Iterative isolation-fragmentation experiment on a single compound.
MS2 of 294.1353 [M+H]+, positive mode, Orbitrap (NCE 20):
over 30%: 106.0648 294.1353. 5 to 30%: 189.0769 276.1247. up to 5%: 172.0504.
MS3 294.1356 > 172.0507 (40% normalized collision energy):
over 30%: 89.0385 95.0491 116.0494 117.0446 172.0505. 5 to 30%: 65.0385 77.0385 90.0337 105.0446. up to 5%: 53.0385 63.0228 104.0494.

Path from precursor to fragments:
C16H16N5O+ -(C7H10N2)-> C9H6N3O+
Which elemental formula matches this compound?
C16H15N5O
What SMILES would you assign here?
CC(NC(=O)c1cnn(-c2ccccc2)n1)c1ccccn1
